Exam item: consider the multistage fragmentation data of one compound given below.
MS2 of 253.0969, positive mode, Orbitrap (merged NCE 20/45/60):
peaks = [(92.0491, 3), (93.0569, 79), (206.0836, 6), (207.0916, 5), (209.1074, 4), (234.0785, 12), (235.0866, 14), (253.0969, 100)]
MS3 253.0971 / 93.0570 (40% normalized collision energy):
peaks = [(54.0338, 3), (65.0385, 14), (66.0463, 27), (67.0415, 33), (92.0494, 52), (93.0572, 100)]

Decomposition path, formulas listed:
C15H13N2O2+, minus C9H6NO2 gives C6H7N+
{"adduct": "[M+H]+", "formula": "C15H12N2O2", "smiles": "O=C(O)c1cc2ccccc2n1Cc1ccncc1"}
